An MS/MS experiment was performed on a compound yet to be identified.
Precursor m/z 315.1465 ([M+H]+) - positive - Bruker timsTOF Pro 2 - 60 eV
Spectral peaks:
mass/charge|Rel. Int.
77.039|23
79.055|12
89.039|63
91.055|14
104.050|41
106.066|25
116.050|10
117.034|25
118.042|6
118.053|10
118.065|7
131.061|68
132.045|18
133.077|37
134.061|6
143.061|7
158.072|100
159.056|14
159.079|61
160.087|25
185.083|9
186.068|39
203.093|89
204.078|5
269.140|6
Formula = C16H18N4O3
Smiles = c1(-n2cncn2)ccc(C(=O)NC2(C(=O)O)CCCC2)c(C)c1
